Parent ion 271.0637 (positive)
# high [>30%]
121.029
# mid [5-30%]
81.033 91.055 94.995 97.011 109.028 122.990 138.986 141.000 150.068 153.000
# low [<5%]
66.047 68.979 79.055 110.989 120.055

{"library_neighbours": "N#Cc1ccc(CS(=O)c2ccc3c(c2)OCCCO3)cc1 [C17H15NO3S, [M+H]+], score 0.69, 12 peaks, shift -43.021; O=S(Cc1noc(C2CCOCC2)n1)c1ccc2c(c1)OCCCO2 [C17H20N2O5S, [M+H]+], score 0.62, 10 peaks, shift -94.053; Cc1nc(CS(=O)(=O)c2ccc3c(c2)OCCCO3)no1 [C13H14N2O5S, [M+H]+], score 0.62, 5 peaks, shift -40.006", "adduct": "[M+H]+", "formula": "C12H14O5S", "precursor_ion": "C12H15O5S+", "rdbe": "6", "smiles": "O=C(O)CCS(=O)c1ccc2c(c1)OCCCO2", "instrument": "Bruker timsTOF Pro 2", "collision_energy": "60 eV", "ccs": "156.8"}
